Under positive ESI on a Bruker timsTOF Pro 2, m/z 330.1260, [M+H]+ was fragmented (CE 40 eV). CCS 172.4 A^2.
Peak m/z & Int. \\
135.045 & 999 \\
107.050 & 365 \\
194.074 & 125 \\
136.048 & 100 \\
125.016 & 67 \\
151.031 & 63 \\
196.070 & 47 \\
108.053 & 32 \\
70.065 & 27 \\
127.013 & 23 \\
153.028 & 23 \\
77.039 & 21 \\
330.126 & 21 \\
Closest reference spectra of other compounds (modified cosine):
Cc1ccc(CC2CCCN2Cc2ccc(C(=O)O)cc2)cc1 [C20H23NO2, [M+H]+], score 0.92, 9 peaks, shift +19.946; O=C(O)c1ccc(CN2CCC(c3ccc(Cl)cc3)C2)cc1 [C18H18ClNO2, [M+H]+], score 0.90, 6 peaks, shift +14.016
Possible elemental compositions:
C19H20ClNO2 (+1.4 ppm), C13H25Cl2NO4 (+8.1 ppm), C10H13F2N9O2 (+8.2 ppm); 55 CHNOPSFCl formulas within 10 ppm
From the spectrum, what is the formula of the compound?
C19H20ClNO2
Diagnostic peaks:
125.016 = chlorobenzyl; 77.039 = phenyl; 70.065 = pyrrolinium (proline/pyrrolidine immonium)
Groups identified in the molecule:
carboxylic acid; tertiary amine; benzene ring; pyrrolidine; aryl chloride
Structure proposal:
O=C(O)c1ccc(CN2CCCC2Cc2ccccc2Cl)cc1
